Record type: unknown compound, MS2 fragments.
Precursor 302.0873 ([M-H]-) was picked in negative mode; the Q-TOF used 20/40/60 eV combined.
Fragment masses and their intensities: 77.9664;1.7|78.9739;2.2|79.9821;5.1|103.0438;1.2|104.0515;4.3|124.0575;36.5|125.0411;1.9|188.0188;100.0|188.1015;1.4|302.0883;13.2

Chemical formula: C13H18FNO4S. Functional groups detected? carboxylic acid; sulfonamide; benzene ring; aryl fluoride. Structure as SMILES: Cc1cc(F)cc(S(=O)(=O)NCC(C(=O)O)C(C)C)c1.
